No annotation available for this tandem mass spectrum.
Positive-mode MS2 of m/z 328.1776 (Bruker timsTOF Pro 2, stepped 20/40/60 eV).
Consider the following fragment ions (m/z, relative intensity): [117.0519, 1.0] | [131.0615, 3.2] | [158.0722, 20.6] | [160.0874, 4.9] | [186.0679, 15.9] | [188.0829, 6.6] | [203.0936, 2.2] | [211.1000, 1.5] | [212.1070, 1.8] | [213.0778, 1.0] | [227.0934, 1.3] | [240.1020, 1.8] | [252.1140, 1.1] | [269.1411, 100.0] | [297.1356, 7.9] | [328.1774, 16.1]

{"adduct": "[M+H]+", "formula": "C17H21N5O2", "smiles": "CNC(=O)C1(NC(=O)c2cncc(-c3cnn(C)c3)c2)CCCC1", "name": "5-(1-methyl-1H-pyrazol-4-yl)-N-[1-(methylcarbamoyl)cyclopentyl]pyridine-3-carboxamide"}
